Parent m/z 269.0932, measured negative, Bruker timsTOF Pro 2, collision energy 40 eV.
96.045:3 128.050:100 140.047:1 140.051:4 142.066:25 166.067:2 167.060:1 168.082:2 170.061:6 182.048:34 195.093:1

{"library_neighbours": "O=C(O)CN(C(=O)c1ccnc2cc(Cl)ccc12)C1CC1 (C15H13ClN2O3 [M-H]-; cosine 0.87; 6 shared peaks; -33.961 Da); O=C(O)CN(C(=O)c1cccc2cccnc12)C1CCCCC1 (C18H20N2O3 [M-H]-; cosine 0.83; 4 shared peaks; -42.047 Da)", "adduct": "[M-H]-", "formula": "C15H14N2O3", "fragments": "182.048 C11H6N2O-; 170.061 C11H8NO-; 140.051 C10H6N-; 128.050 C9H6N-; 96.045 C5H6NO-", "rdbe": "10", "smiles": "C=CCN(CC(=O)O)C(=O)c1ccc2ncccc2c1"}
